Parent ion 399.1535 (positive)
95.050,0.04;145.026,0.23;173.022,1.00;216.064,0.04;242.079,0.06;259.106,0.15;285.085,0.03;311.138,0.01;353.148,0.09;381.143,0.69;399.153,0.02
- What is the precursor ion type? [M+H]+
- Neutral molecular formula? C19H21F3N2O4
- Neutral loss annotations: H2O (water) to 381.143, CH2O2 (formic acid (or H2O + CO)) to 353.148
- Can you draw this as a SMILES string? O=C(CC1(C(=O)O)CCC1)N1CCN(C(=O)c2cccc(C(F)(F)F)c2)CC1
- State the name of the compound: 1-(2-oxo-2-{4-[3-(trifluoromethyl)benzoyl]piperazin-1-yl}ethyl)cyclobutane-1-carboxylic acid
- Which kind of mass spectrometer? Bruker timsTOF Pro 2
- Energy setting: stepped 20/40/60 eV
- Collision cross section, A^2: 194.0
